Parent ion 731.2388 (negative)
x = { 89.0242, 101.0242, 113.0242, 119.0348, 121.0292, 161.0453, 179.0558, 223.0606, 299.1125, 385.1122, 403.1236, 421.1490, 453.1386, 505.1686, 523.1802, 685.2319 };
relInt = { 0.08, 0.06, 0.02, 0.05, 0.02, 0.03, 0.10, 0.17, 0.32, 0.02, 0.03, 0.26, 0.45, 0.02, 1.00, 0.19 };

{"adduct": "[M+HCOO]-", "neutral_mass": "686.2422", "formula": "C31H42O17", "precursor_ion": "C32H43O19-", "rdbe": "11", "class": "Saccharolipids", "np_class": "Terpenoids / Monoterpenoids / Secoiridoid monoterpenoids", "name": "Nuezhenide", "smiles": "CC=C1C(OC2OC(CO)C(O)C(O)C2O)OC=C(C(=O)OC)C1CC(=O)OCC1OC(OCCc2ccc(O)cc2)C(O)C(O)C1O", "reported_from": "Ligustrum lucidum, Ligustrum japonicum, Syringa vulgaris, Fraxinus excelsior and 4 more", "instrument": "Orbitrap ID-X", "collision_energy": "NCE 20"}
